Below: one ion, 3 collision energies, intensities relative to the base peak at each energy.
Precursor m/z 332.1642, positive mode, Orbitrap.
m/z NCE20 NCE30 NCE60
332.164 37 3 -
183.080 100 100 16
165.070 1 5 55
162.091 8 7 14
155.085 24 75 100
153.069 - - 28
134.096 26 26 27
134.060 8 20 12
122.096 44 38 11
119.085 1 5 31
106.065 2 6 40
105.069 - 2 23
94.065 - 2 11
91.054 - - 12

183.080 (C13H11O+) rules the low-energy spectrum, and 155.085 (C12H11+) rules the high-energy one.
ADDUCT	[M+H]+
FRAGMENTS	183.080 C13H11O+; 165.070 C13H9+; 162.091 C10H12NO+; 155.085 C12H11+; 153.069 C12H9+; 134.096 C9H12N+; 134.060 C8H8NO+; 122.096 C8H12N+
FORMULA	C22H21NO2
SMILES	CCc1ccc(NC(=O)COc2ccccc2-c2ccccc2)cc1
